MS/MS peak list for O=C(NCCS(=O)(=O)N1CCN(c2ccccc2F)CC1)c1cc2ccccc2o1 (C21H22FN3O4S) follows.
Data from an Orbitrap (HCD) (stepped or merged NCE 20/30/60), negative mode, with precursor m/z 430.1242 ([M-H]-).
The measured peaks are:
m/z (Th): 41.9981,44.9976,63.9619,64.9698,93.0340,108.0117,120.0119,121.0288,139.9929,141.0008,144.0447,149.0238,160.0398,184.0427,199.0510,243.0602,276.0894,384.1017,430.1234
Relative: 28,24,317,549,25,155,44,42,139,199,98,22,22,21,138,970,37,999,94
